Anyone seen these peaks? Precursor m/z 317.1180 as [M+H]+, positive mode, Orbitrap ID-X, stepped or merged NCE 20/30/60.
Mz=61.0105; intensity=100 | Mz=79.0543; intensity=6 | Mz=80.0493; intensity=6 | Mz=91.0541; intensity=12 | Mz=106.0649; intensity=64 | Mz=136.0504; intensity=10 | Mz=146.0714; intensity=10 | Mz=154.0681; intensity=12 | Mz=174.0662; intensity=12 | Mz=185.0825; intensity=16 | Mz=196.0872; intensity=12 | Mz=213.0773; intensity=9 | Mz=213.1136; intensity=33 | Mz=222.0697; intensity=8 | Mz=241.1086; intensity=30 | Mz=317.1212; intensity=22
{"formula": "C14H16N6OS", "smiles": "CSCCC(C(=O)Nc1ccn2nnnc2c1)n1cccc1"}
